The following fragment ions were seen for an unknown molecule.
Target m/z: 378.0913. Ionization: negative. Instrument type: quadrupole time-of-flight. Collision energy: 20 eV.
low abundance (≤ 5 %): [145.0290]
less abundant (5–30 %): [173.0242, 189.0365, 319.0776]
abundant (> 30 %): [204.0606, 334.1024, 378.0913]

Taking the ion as [M-H]-, the neutral mass is 378.0913 + 1.0073 = 379.0986 Da.
With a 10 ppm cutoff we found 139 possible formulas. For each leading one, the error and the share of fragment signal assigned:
C12H13N9O6 -0.8 ppm, 100%
C20H17N3O3S -1.3 ppm, 100%
C14H16F3N3O6 -1.4 ppm, 100%
C17H15F2N3O5 +1.6 ppm, 100%
Same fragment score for C20H17N3O3S and C12H13N9O6; reported formula C20H17N3O3S (error -1.3 ppm, RDBE 14).
Observed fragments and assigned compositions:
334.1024 C19H16N3OS-, loss of carbon dioxide (CO2)
204.0606 C10H10N3S-, loss of C10H6O3
173.0242 C10H5O3-, loss of C10H11N3S
145.0290 C9H5O2-, loss of C11H11N3OS
Parts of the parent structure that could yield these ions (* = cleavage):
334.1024 *c1ccccc1CC(*)C(=O)Nc1c(SC)cnn1-c1ccccc1
204.0606 *Nc1c(SC)cnn1-c1ccccc1
173.0242 *C(=O)C1Cc2ccccc2C(=O)O1
145.0290 *C1Cc2ccccc2C(=O)O1
Verdict: CSc1cnn(-c2ccccc2)c1NC(=O)C1Cc2ccccc2C(=O)O1 (formula C20H17N3O3S).
